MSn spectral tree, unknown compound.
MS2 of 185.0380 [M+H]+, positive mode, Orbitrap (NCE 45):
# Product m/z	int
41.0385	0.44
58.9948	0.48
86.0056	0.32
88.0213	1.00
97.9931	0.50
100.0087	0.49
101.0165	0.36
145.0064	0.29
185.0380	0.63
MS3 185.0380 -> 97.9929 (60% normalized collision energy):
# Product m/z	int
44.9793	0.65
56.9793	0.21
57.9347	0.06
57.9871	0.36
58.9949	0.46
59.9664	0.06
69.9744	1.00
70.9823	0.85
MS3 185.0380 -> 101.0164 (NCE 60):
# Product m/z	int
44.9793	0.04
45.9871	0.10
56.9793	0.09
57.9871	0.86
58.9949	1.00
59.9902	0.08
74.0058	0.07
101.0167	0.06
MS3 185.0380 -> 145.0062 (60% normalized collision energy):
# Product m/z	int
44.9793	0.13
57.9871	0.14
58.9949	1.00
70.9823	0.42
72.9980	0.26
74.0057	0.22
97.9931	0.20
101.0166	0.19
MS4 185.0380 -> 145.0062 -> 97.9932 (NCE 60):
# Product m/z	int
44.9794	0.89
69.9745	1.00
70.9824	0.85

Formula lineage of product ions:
C7H9N2O2S+ -(C4H7O2)-> C3H2N2S+
C7H9N2O2S+ -(C4H4O2)-> C3H5N2S+
C7H9N2O2S+ -(C3H4)-> C4H5N2O2S+ -(CH3O2)-> C3H2N2S+
Q: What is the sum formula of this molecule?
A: C7H8N2O2S
Q: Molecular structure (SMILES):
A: O=C(O)c1cnc(NC2CC2)s1
